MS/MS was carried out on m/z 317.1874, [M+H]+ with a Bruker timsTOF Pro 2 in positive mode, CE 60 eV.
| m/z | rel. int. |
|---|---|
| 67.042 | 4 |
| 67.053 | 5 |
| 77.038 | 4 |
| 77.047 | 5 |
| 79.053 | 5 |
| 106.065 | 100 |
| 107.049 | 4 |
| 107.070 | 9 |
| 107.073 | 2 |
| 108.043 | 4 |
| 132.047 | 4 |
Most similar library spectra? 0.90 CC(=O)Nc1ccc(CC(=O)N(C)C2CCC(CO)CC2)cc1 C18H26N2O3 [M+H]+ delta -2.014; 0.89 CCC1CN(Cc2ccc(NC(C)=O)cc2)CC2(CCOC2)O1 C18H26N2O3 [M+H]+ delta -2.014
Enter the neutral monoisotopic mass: 316.1787
What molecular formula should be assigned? C18H24N2O3
Fragment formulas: 106.065 C7H8N+, 79.053 C6H7+, 67.053 C5H7+
The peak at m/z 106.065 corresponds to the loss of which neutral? C11H17NO3
Chemical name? N-(4-{[(1-hydroxybutan-2-yl)carbamoyl]methyl}phenyl)cyclopent-3-ene-1-carboxamide
Structure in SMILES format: CCC(CO)NC(=O)Cc1ccc(NC(=O)C2CC=CC2)cc1
